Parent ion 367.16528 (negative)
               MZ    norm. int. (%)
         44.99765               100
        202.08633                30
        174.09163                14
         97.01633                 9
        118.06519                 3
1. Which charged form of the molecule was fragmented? [M+HCOO]-
2. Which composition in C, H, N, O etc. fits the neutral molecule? C20H22N2O2
3. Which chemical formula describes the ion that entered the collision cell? C21H23N2O4-
4. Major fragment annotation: 202.08633 C12H12NO2-, 174.09163 C11H12NO-, 97.01633 C4H3NO2-
5. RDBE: 11
6. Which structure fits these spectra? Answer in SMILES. Cc1ccc(N2CC(C(=O)NC(C)c3ccccc3)CC2=O)cc1
7. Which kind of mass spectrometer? Orbitrap ID-X
8. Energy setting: NCE 60
